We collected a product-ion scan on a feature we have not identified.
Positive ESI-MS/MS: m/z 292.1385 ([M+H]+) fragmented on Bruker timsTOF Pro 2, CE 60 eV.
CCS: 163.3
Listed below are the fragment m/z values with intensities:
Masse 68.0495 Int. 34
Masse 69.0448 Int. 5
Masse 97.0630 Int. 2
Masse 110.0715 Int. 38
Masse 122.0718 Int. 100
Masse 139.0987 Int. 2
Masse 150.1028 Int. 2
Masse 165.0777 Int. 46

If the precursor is [M+H]+, then M = 292.1385 - 1.0073 = 291.1312 Da.
Elemental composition C11H16F3N5O (+1.8 ppm, RDBE 5), picked from 17 formulas within 10 ppm.
Which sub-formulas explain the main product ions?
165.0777 C7H9N4O+, loss of C4H8F3N
122.0718 C6H8N3+, loss of C5H9F3N2O
110.0715 C5H8N3+, loss of C6H9F3N2O
69.0448 C3H5N2+, loss of C8H12F3N3O
Annotated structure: 1-[(5-cyclobutyl-4-methyl-4H-1,2,4-triazol-3-yl)methyl]-3-(2,2,2-trifluoroethyl)urea (C11H16F3N5O), Cn1c(CNC(=O)NCC(F)(F)F)nnc1C1CCC1
